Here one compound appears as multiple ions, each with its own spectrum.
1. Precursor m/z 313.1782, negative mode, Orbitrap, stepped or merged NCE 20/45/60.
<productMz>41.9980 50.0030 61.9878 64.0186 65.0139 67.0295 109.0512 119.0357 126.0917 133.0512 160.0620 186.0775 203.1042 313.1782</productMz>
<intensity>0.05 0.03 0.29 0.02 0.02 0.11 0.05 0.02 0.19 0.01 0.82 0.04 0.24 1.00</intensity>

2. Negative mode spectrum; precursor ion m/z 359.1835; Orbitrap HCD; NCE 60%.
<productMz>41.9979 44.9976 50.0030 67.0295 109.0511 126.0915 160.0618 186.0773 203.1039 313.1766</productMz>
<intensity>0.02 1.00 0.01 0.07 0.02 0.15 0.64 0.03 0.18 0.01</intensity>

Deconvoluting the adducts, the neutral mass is 314.1855 from 313.1782 as [M-H]-; 314.1853 from 359.1835 as [M+HCOO]-.
formula	C16H22N6O
fragments	from the [M-H]- precursor, 203.1042 C9H11N6-, 160.0620 C7H6N5-, 126.0917 C7H12NO-, 67.0295 C3H3N2-, 41.9980 CNO-
smiles	O=C(NCCNc1ccc(-n2cccn2)nn1)C1CCCCC1
